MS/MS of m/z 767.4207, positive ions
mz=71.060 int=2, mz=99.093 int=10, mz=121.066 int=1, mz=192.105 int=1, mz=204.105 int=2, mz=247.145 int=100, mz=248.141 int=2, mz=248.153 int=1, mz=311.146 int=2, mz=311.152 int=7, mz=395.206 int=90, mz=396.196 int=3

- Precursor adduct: [2M+Na]+
- What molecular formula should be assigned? C20H28N4O3
- SMILES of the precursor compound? COc1cccc(CC(=O)N2CCN(Cc3noc(CC(C)C)n3)CC2)c1
- Instrument: Bruker timsTOF Pro 2
- Energy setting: stepped 20/40/60 eV
- Collision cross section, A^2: 285.5
